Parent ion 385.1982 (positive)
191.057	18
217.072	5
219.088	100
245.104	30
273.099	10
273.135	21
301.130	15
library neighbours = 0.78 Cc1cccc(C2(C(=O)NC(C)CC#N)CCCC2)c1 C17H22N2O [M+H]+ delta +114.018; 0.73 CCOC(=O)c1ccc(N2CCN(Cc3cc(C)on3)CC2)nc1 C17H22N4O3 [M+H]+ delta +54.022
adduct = [M+H]+
neutral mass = 384.1910
formula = C19H24N6O3
name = 3-ethyl-2-{4-[3-(propan-2-yl)-1,2,4-oxadiazol-5-yl]piperidin-1-yl}-3H-imidazo[4,5-b]pyridine-6-carboxylic acid
smiles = n1cc(C(=O)O)cc2nc(N3CCC(c4nc(C(C)C)no4)CC3)n(CC)c12
instrument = Orbitrap ID-X
collision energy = 45% (normalized)
